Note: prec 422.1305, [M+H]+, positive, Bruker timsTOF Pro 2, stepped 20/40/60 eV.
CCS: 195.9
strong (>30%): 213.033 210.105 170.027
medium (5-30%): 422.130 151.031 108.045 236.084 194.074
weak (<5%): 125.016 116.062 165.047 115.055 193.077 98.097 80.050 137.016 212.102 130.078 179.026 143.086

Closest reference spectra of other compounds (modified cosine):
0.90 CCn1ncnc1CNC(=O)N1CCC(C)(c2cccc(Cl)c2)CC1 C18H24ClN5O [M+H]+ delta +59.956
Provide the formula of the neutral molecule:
C20H24ClN3O3S
Lost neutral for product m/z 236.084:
C7H10N2O2S
Hallmark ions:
125.016 = chlorobenzyl
Predicted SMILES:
CC1(c2ccc(Cl)cc2)CCN(C(=O)NCc2ncccc2S(C)(=O)=O)CC1
